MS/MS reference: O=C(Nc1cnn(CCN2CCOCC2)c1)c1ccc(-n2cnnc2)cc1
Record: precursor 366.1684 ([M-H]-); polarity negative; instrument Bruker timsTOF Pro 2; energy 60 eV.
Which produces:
68.0255; 407 | 108.0205; 710 | 117.0444; 74 | 120.0187; 21 | 144.0567; 999 | 211.0620; 22 | 224.0544; 22 | 251.0700; 29 | 265.0827; 135
